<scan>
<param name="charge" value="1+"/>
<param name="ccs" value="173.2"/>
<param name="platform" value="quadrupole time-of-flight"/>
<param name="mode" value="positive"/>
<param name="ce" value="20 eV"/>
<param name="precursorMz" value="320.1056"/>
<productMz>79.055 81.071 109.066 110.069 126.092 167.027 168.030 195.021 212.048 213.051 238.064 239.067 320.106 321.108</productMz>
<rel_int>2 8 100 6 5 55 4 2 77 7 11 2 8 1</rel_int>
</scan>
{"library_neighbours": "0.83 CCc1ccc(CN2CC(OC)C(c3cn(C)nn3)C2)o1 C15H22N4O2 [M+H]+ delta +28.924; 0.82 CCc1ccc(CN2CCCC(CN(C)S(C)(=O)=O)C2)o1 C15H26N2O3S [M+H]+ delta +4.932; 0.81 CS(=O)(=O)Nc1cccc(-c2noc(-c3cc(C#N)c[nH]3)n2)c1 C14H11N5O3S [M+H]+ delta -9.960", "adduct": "[M+H]+", "neutral_mass": "319.0975", "formula": "C17H18ClNO3", "precursor_ion": "C17H19ClNO3+", "rdbe": "9", "smiles": "CC(Cc1ccco1)NC(=O)Cc1cc(Cl)cc2c1OCC2"}
